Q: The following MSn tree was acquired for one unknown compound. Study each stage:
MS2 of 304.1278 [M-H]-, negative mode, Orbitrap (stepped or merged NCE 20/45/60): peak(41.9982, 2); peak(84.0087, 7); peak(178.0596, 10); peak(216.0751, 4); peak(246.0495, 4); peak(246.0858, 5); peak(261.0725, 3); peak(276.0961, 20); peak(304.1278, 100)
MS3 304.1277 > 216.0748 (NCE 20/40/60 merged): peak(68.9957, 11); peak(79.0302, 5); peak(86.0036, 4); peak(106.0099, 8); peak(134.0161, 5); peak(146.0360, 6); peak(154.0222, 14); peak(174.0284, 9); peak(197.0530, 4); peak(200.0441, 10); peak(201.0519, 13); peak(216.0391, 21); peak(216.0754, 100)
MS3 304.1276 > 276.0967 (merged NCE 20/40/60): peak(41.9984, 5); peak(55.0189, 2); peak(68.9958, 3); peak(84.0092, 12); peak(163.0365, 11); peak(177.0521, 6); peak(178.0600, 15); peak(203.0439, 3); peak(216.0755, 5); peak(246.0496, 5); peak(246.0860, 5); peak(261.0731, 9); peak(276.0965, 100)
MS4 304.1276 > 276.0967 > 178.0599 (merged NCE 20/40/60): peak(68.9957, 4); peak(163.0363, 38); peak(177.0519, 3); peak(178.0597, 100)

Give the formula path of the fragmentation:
C13H17F3N3O2- -(C4H8O2)-> C9H9F3N3-
C13H17F3N3O2- -(C2H4)-> C11H13F3N3O2- -(C5H6O2)-> C6H7F3N3-
Q: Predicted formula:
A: C13H18F3N3O2
Q: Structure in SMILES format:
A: COCC1(C(=O)Nc2c(C)c(C(F)(F)F)nn2C)CCC1
